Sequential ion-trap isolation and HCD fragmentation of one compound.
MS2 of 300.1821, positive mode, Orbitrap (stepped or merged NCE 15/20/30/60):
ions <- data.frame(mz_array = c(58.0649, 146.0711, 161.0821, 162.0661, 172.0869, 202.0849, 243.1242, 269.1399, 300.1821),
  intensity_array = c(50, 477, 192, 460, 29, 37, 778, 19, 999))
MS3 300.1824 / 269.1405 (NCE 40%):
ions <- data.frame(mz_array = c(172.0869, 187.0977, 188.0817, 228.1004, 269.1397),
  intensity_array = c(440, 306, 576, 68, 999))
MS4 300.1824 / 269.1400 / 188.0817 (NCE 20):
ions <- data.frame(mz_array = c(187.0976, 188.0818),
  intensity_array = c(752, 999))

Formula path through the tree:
C16H22N5O+, minus CH5N gives C15H17N4O+, minus C5H7N gives C10H10N3O+
- What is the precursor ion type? [M+H]+
- What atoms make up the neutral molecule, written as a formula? C16H21N5O
- SMILES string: CN1CCN(c2ccc(-c3noc(CC4CC4)n3)cn2)CC1
